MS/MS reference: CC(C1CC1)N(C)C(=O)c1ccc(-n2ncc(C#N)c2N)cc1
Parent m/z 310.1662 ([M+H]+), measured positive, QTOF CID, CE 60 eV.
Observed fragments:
#m/z, интенсивность, отнесение
90.0345, 236, C6H4N+
102.0346, 222, C7H4N+
114.0352, 140, C8H4N+
117.0454, 161, 
118.0534, 458, 
129.0454, 836, 
131.0609, 234, 
141.0460, 227, C9H5N2+
156.0566, 999, C9H6N3+
182.0596, 183, 
183.0668, 187, C10H7N4+
211.0631, 129, C11H7N4O+
CCS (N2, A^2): 182.8
